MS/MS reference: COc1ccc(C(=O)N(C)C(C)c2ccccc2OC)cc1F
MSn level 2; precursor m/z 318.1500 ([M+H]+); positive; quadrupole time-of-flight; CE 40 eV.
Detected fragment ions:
Major, 30-100%: 105.071 135.081
Moderate, 5-30%: 77.039 79.055 103.055 120.058 153.036
Minor, 0-5%: 184.077
CCS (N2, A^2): 172.8
